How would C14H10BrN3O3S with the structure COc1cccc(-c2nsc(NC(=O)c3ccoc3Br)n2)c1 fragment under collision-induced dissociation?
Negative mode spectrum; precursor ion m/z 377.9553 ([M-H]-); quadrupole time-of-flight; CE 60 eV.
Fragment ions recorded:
78.919 914 Br-
89.014 999
212.932 220
239.015 20
